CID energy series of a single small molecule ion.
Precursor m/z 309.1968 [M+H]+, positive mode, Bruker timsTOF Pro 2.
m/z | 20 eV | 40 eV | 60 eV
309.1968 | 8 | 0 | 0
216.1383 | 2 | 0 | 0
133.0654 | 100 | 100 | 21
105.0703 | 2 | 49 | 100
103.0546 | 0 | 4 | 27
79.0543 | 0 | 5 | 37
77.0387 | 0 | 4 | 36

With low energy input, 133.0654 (C9H9O+) is the prominent product ion; with high energy input, 105.0703 (C8H9+) is.
Q: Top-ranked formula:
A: C20H24N2O
Q: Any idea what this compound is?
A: 1-(2,4-dimethylbenzoyl)-N-phenylpiperidin-4-amine
Q: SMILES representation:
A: c1(C(=O)N2CCC(Nc3ccccc3)CC2)ccc(C)cc1C
